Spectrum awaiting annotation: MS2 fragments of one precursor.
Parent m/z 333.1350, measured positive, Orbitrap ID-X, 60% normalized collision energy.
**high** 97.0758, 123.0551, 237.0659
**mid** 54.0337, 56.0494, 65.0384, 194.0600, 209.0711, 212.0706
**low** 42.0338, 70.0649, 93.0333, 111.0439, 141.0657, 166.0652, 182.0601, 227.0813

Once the [M+H]+ adduct is accounted for, M = 333.1350 - 1.0073 = 332.1277 Da.
At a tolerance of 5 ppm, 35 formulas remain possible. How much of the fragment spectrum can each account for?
C10H18FN8O2P +0.9 ppm, 100%
C19H16N4O2 +1.2 ppm, 100%
C9H14F2N10O2 +2.4 ppm, 100%
C11H20N6O4S +3.2 ppm, 100%
Rather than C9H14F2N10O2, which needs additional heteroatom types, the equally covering C19H16N4O2 is selected (+1.2 ppm, RDBE 14).
Key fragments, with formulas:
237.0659 C14H9N2O2+, loss of C5H8N2
209.0711 C13H9N2O+, loss of C6H8N2O
194.0600 C13H8NO+, loss of C6H9N3O
123.0551 C6H7N2O+, loss of C13H10N2O
97.0758 C5H9N2+, loss of C14H8N2O2
Bond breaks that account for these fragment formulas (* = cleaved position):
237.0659 *C(=O)Nc1cccc(-c2nc3ccccc3o2)c1
209.0711 *Nc1cccc(-c2nc3ccccc3o2)c1
194.0600 *c1cccc(-c2nc3ccccc3o2)c1
123.0551 *C(=O)c1cc(C)nn1C
What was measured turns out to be Cc1cc(C(=O)Nc2cccc(-c3nc4ccccc4o3)c2)n(C)n1, i.e. C19H16N4O2.
